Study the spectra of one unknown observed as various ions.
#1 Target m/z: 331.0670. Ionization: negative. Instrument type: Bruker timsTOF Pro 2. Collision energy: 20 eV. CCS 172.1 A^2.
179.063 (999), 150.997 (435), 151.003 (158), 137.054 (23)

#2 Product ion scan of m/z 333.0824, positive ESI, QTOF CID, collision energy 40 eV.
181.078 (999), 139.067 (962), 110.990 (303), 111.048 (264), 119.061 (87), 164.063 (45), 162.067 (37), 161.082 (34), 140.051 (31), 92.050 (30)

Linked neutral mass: 332.0743 from 331.0670 as [M-H]-; 332.0751 from 333.0824 as [M+H]+
Q: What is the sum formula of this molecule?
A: C15H13FN4O2S
Q: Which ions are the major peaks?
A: from the [M+H]+ precursor, 181.078 C9H10FN2O+, 164.063 C8H7FN3+, 140.051 C7H7FNO+, 139.067 C7H8FN2+, 119.061 C7H7N2+
Q: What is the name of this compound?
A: N-[4-fluoro-3-({[5-(thiophen-3-yl)-1,2,4-oxadiazol-3-yl]methyl}amino)phenyl]acetamide
Q: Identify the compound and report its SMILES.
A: CC(=O)Nc1ccc(F)c(NCc2noc(-c3ccsc3)n2)c1
